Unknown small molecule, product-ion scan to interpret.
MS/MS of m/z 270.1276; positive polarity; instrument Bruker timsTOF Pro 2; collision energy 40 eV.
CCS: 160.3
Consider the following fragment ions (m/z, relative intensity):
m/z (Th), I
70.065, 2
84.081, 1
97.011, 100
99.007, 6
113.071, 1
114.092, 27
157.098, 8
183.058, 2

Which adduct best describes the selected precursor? [M+H]+. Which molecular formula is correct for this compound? C12H19N3O2S. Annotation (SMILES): O=C(NCCN1CCOCC1)NCc1cccs1.
